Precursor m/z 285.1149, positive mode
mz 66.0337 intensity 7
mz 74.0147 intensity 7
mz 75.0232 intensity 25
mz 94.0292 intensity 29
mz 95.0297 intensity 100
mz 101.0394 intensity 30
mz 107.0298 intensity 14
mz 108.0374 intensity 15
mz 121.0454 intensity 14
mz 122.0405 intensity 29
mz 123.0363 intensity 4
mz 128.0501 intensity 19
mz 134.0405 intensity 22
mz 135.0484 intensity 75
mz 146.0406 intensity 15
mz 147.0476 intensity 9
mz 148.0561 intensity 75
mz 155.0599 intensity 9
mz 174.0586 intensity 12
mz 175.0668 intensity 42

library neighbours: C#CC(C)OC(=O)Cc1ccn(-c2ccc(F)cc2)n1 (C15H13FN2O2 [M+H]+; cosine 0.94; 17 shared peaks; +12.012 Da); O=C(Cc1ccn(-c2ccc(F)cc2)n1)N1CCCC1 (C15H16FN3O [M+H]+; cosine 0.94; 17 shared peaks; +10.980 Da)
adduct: [M+H]+
candidate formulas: C15H13FN4O (+1.0 ppm), C14H20O4S (-2.1 ppm), C7H17FN6O3S (+3.3 ppm), C10H22ClN2O3P (+6.9 ppm), C8H18FN4O4P (+9.3 ppm); 31 CHNOPSFCl formulas within 10 ppm
formula: C15H13FN4O
fragments: 175.0668 C10H8FN2+; 174.0586 C10H7FN2+; 155.0599 C10H7N2+; 146.0406 C9H5FN+; 95.0297 C6H4F+; 94.0292 C5H4NO+; 75.0232 C6H3+; 66.0337 C4H4N+
rdbe: 11
smiles: O=C(NCc1ccn(-c2ccc(F)cc2)n1)c1ccc[nH]1
instrument: Bruker timsTOF Pro 2
collision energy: 60 eV
ccs: 164.9
